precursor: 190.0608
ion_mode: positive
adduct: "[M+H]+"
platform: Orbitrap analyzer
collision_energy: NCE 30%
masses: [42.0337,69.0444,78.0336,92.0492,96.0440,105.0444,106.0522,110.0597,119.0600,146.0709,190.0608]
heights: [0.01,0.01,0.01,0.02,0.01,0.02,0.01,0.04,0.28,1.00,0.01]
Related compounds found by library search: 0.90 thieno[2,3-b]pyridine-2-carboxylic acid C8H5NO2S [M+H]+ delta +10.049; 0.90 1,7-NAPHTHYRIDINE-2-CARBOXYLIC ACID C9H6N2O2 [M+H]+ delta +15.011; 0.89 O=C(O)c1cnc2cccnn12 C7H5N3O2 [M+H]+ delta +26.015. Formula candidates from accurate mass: C9H7N3O2 (-1.6 ppm), C6H11ClF3N (+1.6 ppm). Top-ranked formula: C9H7N3O2. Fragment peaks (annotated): 146.0709 C8H8N3+. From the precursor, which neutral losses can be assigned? CO2 (carbon dioxide) to 146.0709. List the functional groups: carboxylic acid; pyridine; imidazole. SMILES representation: O=C(O)c1ccc(-n2ccnc2)cn1.
